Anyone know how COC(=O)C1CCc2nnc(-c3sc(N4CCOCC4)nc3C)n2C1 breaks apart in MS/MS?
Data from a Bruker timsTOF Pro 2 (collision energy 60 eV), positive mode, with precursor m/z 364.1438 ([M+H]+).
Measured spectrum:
Mass & int [%] \\
86.0068 & 63 \\
130.0328 & 100 \\
152.0330 & 86 \\
160.0875 & 52 \\
208.1096 & 47 \\
209.0707 & 55 \\
210.0703 & 85 \\
219.1008 & 57 \\
CCS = 187.7
